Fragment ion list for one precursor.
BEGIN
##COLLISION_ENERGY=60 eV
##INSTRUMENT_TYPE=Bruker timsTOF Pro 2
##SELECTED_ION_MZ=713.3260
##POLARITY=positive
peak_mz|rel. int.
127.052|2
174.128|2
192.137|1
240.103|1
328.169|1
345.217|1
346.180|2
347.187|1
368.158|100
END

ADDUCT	[2M+Na]+
FORMULA	C18H23N3O4
RDBE	9
GROUPS	amide, alcohol, benzene ring, piperidine
SMILES	Cc1noc(COCC(=O)N2CCCC(CO)(c3ccccc3)C2)n1
